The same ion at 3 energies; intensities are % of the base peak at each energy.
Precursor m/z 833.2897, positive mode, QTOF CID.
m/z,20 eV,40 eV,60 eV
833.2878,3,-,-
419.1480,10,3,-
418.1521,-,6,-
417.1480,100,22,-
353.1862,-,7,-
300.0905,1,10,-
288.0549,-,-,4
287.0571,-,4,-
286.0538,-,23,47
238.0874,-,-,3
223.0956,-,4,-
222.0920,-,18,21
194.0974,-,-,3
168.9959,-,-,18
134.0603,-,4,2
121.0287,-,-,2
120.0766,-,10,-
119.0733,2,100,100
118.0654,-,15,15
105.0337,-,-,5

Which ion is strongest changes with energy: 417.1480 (C21H25N2O5S+) at the low end, 119.0733 (C8H9N+) at the high end.
Q: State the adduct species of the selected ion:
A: [2M+H]+
Q: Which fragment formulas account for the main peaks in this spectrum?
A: 417.1480 C21H25N2O5S+; 286.0538 C15H12NO3S+; 168.9959 C7H5O3S+; 119.0733 C8H9N+; 118.0654 C8H8N+
Q: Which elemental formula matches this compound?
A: C21H24N2O5S
Q: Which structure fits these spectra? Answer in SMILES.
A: CC(C)CNC(=O)COC(=O)c1cccc(S(=O)(=O)N2CCc3ccccc32)c1
